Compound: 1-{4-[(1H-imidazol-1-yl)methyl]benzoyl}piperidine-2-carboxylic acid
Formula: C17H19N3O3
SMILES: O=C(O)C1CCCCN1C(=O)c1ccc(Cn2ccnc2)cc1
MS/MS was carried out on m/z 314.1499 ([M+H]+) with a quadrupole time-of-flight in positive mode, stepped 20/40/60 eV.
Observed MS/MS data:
82.0651 16 C5H8N+
90.0467 23 C7H6+
91.0546 100 C7H7+
118.0419 20
128.0705 24 C6H10NO2+
173.1205 40 C12H15N+
174.1273 21 C12H16N+
202.1232 32 C13H16NO+
203.0819 11
218.1182 16 C13H16NO2+
246.1131 89 C14H16NO3+
314.1502 94 C17H20N3O3+
